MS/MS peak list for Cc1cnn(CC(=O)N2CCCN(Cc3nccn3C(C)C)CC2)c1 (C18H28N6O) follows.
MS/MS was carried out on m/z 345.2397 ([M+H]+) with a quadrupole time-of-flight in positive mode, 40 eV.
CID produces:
> 70.065,3 "C4H8N+"
> 81.045,92 "C4H5N2+"
> 95.060,10 "C5H7N2+"
> 98.060,18 "C5H8NO+"
> 111.092,2 "C6H11N2+"
> 113.107,3 "C6H13N2+"
> 123.092,100 "C7H11N2+"
> 152.083,3 "C7H10N3O+"
> 153.103,3 "C8H13N2O+"
> 166.098,6 "C8H12N3O+"
> 180.114,13 "C9H14N3O+"
> 192.114,62 "C10H14N3O+"
> 235.156,20 "C12H19N4O+"
Ion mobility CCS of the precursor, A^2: 178.6
